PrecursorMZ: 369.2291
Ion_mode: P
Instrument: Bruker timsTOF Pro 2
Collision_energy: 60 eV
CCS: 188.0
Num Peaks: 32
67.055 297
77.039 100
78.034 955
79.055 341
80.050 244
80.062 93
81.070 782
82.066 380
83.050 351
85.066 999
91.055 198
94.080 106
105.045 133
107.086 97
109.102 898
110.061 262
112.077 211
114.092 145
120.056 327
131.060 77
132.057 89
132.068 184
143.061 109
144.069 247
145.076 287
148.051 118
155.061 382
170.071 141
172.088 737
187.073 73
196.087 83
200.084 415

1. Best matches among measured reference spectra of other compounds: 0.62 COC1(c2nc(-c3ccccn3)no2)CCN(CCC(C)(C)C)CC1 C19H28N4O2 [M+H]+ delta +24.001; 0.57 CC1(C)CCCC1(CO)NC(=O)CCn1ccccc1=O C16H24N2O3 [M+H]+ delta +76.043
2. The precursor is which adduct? [M+H]+
3. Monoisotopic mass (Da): 368.2212
4. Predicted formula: C21H28N4O2
5. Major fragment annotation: 172.088 C10H10N3+, 109.102 C8H13+, 85.066 C5H9O+, 81.070 C6H9+, 78.034 C5H4N+
6. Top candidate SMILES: COC1(c2nc(-c3ccccn3)no2)CCN(C2C=CCCCCC2)CC1
